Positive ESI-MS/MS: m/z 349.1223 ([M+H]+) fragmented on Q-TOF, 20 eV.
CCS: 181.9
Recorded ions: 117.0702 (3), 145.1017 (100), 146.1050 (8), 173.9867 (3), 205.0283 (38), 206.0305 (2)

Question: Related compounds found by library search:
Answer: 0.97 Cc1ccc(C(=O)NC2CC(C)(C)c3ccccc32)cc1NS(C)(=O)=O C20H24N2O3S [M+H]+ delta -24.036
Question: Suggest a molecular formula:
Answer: C17H20N2O4S
Question: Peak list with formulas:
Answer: 145.1017 C11H13+
Question: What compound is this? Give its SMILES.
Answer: c1cc(S(=O)(=O)NC)oc1C(=O)NC1CCCCc2ccccc21
